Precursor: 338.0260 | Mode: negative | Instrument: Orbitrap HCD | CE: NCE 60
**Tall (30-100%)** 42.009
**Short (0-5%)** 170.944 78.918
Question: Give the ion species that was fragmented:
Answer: [M-H]-
Question: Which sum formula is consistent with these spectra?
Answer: C12H14BrN5O2
Question: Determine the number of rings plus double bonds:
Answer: 8
Question: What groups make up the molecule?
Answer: amide, benzene ring, aryl bromide
Question: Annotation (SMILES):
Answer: n1(CCC)nnnc1NC(=O)COc1ccc(Br)cc1
